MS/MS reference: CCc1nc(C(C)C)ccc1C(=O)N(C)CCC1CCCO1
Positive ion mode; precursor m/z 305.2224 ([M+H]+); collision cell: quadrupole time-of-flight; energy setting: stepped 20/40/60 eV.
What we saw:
+++ (30-100%): [305.2224 [C18H29N2O2+] 176.1080 [C11H14NO+]]
++ (5-30%): [132.0818 [C9H10N+] 133.0893 [C9H11N+] 148.1128 [C10H14N+] 160.0769 [C10H10NO+] 161.0845 [C10H11NO+]]
+ (0-5%): [178.1228 [C11H16NO+] 105.0587 [C7H7N+] 93.0709 [C7H9+]]
CCS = 175.4
